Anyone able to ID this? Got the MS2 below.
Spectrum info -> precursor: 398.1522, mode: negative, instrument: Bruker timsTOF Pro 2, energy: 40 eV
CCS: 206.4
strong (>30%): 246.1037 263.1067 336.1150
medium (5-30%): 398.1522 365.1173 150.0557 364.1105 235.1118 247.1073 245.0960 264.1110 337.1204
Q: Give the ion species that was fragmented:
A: [M-H]-
Q: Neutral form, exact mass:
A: 399.1583
Q: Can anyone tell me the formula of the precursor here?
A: C24H20N3O3-
Q: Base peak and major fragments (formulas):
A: 365.1173 C23H15N3O2-, 364.1105 C23H14N3O2-, 336.1150 C22H14N3O-, 246.1037 C16H12N3-, 150.0557 C8H8NO2-
Q: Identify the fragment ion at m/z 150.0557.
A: C8H8NO2-
Q: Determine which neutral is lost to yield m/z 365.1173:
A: CH5O
Q: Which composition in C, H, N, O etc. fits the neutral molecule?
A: C24H21N3O3
Q: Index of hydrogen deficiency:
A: 16
Q: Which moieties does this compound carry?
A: amide, phenol, methoxy, benzene ring
Q: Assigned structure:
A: COc1cccc(C(=O)Nc2ccc(C)cc2-c2nc3ccc(C)cc3nc2O)c1
